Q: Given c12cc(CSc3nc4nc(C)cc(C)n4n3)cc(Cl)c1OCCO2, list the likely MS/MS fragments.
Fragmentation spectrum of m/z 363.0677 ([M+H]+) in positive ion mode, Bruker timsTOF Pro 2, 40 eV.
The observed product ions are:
over 30%:
183.0214
5 to 30%:
157.0055 155.0264 91.0547
up to 5%:
165.0110
